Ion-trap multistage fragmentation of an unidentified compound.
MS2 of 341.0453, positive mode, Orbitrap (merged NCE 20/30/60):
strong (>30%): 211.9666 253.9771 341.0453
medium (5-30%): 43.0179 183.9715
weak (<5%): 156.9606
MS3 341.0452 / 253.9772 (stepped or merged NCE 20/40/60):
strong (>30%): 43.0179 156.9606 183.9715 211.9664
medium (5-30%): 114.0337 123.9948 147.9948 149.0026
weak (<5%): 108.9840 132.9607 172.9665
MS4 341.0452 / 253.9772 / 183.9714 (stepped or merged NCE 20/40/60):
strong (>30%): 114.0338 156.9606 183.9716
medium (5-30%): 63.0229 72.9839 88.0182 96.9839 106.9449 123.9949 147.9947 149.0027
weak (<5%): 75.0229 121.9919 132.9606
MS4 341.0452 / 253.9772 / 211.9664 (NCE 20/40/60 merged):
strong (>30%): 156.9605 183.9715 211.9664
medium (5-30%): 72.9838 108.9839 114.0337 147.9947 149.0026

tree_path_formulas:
C15H15Cl2N2O3+, minus C4H9NO gives C11H6Cl2NO2+, minus C3H2O2 gives C8H4Cl2N+
C15H15Cl2N2O3+, minus C4H9NO gives C11H6Cl2NO2+, minus C2H2O gives C9H4Cl2NO+
{"adduct": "[M+H]+", "formula": "C15H14Cl2N2O3", "name": "[3-(2,6-Dichloro-phenyl)-5-methyl-isoxazol-4-yl]-morpholin-4-yl-methanone", "smiles": "Cc1onc(-c2c(Cl)cccc2Cl)c1C(=O)N1CCOCC1"}
